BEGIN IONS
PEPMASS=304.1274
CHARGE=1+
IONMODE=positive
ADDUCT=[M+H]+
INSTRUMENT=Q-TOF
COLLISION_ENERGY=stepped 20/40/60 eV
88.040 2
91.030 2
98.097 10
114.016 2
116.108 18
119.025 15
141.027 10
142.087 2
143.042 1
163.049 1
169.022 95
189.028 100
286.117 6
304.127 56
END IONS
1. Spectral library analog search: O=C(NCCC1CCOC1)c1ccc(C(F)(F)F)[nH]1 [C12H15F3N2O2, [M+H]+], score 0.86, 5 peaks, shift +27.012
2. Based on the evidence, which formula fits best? C13H16F3N3O2
3. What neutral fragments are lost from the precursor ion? H2O (water) to 286.117
4. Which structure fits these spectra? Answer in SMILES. C1(O)CCCN(C(=O)Nc2ccc(C(F)(F)F)nc2)CC1
